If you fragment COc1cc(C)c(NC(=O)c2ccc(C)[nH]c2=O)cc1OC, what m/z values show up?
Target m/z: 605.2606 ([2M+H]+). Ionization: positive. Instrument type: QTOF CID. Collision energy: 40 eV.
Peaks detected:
m/e | relative abundance | Ion
--- | --- | ---
303.1338 | 1000 | C16H19N2O4+
285.1245 | 423 | C16H17N2O3+
261.0853 | 139 | 
136.0413 | 608 | 
